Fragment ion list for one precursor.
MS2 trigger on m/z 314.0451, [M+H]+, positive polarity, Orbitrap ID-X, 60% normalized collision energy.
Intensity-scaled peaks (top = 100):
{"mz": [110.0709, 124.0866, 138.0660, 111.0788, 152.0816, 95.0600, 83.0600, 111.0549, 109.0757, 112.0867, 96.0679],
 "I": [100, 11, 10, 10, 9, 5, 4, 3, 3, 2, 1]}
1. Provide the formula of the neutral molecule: C13H13Cl2N3O2
2. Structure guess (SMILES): Cc1cc(NC(=O)COc2ccc(Cl)cc2Cl)n(C)n1
